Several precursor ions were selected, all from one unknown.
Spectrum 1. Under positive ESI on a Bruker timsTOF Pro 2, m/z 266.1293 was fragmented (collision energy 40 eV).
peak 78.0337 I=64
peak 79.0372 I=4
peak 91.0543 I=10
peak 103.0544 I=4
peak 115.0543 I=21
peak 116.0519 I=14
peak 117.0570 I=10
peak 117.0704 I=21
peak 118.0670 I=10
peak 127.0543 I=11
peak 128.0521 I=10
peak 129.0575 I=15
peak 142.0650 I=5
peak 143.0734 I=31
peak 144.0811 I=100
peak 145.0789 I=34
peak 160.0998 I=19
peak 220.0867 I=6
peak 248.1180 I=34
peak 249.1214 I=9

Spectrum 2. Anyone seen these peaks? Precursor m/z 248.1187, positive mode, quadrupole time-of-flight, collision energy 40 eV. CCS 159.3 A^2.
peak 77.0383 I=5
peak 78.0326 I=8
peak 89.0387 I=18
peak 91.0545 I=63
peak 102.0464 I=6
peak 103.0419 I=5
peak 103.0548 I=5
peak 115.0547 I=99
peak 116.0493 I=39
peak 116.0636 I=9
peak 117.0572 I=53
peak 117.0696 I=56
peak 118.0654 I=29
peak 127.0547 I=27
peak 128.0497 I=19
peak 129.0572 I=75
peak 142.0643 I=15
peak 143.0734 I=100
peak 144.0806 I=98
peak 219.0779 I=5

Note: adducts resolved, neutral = 265.1220 from 266.1293 as [M+H]+; 265.1220 from 248.1187 as [M+H-H2O]+.
- Molecular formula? C16H15N3O
- Can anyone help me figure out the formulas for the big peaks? from the [M+H-H2O]+ precursor, 144.0806 C10H10N+, 143.0734 C10H9N+, 129.0572 C9H7N+, 117.0572 C8H7N+, 115.0547 C9H7+
- Annotated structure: CCn1ccc2cc(NC(=O)c3ccccn3)ccc21
